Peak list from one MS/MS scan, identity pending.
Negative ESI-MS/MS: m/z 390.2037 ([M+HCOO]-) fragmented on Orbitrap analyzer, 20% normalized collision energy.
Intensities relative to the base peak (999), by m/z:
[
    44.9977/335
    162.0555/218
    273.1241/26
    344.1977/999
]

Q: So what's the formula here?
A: C19H27N3O3
Q: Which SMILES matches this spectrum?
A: O=C(C1CCN(C(=O)NCCc2cccc(O)c2)CC1)N1CCCC1
